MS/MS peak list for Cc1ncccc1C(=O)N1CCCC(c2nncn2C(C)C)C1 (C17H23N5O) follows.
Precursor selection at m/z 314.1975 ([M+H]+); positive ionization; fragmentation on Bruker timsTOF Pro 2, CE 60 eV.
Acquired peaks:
TALL [over 30%]	92.050 [C6H6N+]
MEDIUM [5 to 30%]	65.039 [C5H5+] 120.045 [C7H6NO+] 125.041
SHORT [up to 5%]	153.035
